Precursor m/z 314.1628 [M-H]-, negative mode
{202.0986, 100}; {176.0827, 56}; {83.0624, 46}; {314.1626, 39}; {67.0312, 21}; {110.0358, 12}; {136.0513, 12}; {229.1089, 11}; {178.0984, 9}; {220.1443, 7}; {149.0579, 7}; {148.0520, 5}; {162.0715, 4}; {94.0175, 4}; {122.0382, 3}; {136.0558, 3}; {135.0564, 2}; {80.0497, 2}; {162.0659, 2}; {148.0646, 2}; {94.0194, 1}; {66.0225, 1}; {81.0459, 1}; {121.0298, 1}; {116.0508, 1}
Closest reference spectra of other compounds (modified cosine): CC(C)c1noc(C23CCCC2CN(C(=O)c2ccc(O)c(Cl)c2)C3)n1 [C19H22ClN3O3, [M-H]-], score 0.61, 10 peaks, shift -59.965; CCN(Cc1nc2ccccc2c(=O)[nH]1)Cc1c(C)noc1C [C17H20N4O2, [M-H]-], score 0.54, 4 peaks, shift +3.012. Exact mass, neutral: 315.1695. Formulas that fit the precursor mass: C16H21N5O2 (+1.7 ppm), C15H26ClN3O2 (-4.1 ppm), C11H21F4N5O (+5.9 ppm), C12H27ClFN3O3 (-7.7 ppm), C14H20F3N5 (+9.5 ppm); 24 CHNOPSFCl formulas within 10 ppm. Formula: C16H21N5O2. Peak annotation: 122.0382 C5H4N3O-; 83.0624 C4H7N2-; 67.0312 C3H3N2-. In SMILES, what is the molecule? CC(C)c1noc(C23CCCC2CN(C(=O)c2cnc[nH]2)C3)n1. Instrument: Bruker timsTOF Pro 2. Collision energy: 40 eV. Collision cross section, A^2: 185.1.
